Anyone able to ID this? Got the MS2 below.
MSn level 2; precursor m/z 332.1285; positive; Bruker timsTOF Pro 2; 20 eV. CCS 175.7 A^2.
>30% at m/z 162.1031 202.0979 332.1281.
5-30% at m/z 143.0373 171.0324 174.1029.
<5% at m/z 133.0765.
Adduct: [M+H]+
Formula: C16H18ClN5O
Smiles: Cc1nn(CC(=O)N(C)c2nc3ccccc3n2C)c(C)c1Cl
